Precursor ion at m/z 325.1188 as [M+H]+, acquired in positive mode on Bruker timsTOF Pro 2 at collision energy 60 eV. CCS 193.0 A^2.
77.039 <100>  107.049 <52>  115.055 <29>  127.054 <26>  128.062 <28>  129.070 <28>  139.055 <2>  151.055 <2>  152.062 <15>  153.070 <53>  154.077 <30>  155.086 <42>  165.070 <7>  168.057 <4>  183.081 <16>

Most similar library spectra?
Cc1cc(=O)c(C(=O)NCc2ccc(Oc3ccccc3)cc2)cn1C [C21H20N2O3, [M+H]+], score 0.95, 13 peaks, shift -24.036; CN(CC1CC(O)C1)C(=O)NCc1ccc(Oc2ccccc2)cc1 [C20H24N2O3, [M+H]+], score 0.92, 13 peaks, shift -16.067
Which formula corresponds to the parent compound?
C18H16N2O4
Which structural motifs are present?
amide; benzene ring
Best-matching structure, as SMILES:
Cn1oc(C(=O)NCc2ccc(Oc3ccccc3)cc2)cc1=O
